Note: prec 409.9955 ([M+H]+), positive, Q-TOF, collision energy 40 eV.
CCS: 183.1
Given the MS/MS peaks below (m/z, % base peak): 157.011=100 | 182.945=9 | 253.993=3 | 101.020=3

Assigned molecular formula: C16H10BrF2N3O3
Which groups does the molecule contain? amide, phenol, benzene ring, aryl fluoride, aryl bromide
Molecular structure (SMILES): O=C(NCc1noc(-c2cccc(Br)c2)n1)c1c(O)cc(F)cc1F
